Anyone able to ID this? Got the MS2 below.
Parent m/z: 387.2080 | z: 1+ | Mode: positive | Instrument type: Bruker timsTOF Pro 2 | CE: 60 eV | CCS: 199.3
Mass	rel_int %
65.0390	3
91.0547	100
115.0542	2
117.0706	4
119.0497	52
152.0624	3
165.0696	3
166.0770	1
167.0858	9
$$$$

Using [M+H]+, the arithmetic 387.2080 - 1.0073 gives 386.2007 Da for M.
Formula: C25H26N2O2, +3.4 ppm, RDBE 14 (one of 75 candidates at 10 ppm).
Main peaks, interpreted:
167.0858 C13H11+, loss of C12H16N2O2
119.0497 C8H7O+, loss of C17H20N2O
117.0706 C9H9+, loss of C16H18N2O2
91.0547 C7H7+, loss of C18H20N2O2; benzyl/tropylium
Substructures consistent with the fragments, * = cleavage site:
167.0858 *C(c1ccccc1)c1ccccc1
119.0497 *C(=O)c1ccccc1C
91.0547 *c1ccccc1C
ID: Cc1ccccc1C(=O)NCC(=O)NCCC(c1ccccc1)c1ccccc1  FORMULA: C25H26N2O2
